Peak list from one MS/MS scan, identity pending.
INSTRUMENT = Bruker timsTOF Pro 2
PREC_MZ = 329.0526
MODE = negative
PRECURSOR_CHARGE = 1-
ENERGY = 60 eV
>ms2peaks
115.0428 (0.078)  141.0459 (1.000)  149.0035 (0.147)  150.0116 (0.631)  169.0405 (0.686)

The [M-H]- assignment implies a neutral mass of 329.0526 + 1.0073 = 330.0599 Da.
Taking C17H15ClN2OS from the 95 candidates at 10 ppm (+1.6 ppm error, RDBE 11).
Peak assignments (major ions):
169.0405 C10H5N2O-, loss of C7H9ClS
150.0116 C8H5ClN-, loss of C9H9NOS
149.0035 C8H4ClN-, loss of C9H10NOS
141.0459 C9H5N2-, loss of C8H9ClOS
115.0428 C8H5N-, loss of C9H9ClNOS
Pieces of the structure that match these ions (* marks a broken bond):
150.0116 *c1[nH]c2ccccc2c1Cl
149.0035 *c1[nH]c2ccccc2c1Cl
115.0428 *c1[nH]c2ccccc2c1*
Hit: 3-chloro-2-{3-[(thiophen-3-yl)methyl]azetidine-1-carbonyl}-1H-indole, C17H15ClN2OS, O=C(c1[nH]c2ccccc2c1Cl)N1CC(Cc2ccsc2)C1
